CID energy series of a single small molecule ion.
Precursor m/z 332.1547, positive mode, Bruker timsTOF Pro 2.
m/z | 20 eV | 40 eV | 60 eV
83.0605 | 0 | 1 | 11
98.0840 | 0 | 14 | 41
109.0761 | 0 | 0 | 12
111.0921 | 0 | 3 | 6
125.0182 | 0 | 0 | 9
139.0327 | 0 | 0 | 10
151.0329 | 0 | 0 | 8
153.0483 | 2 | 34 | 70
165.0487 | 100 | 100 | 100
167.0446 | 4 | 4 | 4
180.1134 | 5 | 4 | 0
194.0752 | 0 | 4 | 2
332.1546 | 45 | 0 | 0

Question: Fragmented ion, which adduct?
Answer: [M+H]+
Question: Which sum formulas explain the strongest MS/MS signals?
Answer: 165.0487 C8H9N2S+, 153.0483 C7H9N2S+, 139.0327 C6H7N2S+, 109.0761 C6H9N2+, 98.0840 C5H10N2+, 83.0605 C4H7N2+
Question: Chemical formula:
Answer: C16H21N5OS
Question: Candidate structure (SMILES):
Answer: Cc1cn2c(CN3CCN(Cc4ccon4)CC3)c(C)nc2s1
